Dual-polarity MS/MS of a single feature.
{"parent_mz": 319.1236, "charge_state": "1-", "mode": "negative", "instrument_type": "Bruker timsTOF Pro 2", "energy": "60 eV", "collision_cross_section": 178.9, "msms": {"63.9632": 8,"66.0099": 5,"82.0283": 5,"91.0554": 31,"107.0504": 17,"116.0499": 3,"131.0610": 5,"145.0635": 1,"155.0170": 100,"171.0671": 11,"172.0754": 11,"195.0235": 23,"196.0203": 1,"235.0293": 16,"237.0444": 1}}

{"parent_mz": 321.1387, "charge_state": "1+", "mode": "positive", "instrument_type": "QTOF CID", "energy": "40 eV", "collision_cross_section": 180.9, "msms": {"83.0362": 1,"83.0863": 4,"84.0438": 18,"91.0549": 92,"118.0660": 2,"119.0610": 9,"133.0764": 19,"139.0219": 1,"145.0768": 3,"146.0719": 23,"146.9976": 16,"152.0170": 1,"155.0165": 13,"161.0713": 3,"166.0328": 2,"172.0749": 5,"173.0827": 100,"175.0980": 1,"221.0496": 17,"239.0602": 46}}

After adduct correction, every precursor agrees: 320.1309 from 319.1236 as [M-H]-, 320.1314 from 321.1387 as [M+H]+.
1. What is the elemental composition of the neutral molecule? C15H20N4O2S
2. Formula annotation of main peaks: from the [M+H]+ precursor, 239.0602 C9H11N4O2S+, 221.0496 C9H9N4OS+, 146.0719 C8H8N3+, 133.0764 C8H9N2+, 91.0549 C7H7+
3. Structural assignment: Cc1cccc(S(=O)(=O)Nc2ncn(C3CCCCC3)n2)c1
